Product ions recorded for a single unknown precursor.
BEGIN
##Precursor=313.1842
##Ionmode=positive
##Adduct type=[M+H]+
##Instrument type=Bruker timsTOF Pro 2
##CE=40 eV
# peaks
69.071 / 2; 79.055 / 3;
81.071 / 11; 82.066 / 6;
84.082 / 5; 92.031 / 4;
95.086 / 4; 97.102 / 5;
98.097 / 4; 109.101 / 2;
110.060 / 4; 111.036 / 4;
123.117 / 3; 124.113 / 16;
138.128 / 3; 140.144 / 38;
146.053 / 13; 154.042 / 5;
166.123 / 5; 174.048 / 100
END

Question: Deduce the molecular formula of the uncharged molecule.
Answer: C15H22F2N4O
Question: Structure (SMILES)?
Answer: CC(C)(C)C1=CCN(C(=O)Nc2cnn(CC(F)F)c2)CC1
